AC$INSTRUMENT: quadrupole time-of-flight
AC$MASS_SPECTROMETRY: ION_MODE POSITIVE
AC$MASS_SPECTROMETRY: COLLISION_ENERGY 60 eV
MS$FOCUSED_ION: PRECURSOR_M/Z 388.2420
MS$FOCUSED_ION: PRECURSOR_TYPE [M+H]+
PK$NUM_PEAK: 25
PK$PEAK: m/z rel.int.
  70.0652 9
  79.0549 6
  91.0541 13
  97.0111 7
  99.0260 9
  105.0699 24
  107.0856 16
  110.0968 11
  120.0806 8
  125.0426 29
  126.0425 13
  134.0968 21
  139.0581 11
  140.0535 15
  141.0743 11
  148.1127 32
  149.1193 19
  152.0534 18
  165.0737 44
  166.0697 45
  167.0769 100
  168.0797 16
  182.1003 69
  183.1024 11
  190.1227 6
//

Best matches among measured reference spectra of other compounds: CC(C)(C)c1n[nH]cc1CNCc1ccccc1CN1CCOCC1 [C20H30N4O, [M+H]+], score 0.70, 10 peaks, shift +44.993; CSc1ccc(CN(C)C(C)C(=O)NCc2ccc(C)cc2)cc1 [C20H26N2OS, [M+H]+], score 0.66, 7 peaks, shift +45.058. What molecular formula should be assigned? C22H33N3OS. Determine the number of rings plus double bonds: 8. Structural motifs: alcohol, secondary amine, tertiary amine, benzene ring, pyrrolidine, thiazole. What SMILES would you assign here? Cc1nc(C(C)(C)C)sc1C(C)NCc1ccccc1CN1CCC(O)C1.
